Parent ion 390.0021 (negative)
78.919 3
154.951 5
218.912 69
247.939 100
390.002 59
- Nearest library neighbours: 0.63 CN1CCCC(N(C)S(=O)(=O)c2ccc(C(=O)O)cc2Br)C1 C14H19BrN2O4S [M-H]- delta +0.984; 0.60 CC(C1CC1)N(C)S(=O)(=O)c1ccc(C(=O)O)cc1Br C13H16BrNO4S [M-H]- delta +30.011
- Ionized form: [M-H]-
- Which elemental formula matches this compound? C14H18BrNO5S
- Deduce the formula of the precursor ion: C14H17BrNO5S-
- Rings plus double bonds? 6
- functional_groups: carboxylic acid, sulfonamide, benzene ring, aryl bromide
- Which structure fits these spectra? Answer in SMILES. CN(CC1CCCOC1)S(=O)(=O)c1ccc(C(=O)O)cc1Br
- Instrument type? Bruker timsTOF Pro 2
- Which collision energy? 20 eV
- Collision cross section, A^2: 182.5
